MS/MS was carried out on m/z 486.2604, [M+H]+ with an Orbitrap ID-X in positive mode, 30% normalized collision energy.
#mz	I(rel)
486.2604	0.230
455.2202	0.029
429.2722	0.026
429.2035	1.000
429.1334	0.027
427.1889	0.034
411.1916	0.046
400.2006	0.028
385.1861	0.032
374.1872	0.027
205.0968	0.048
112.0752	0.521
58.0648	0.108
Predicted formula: C27H31N7O2. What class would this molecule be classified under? Benzene and substituted derivatives / Anilides. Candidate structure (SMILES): C=CC(=O)Nc1cc(Nc2nccc(-c3cn(C)c4ccccc34)n2)c(OC)cc1N(C)CCNC.
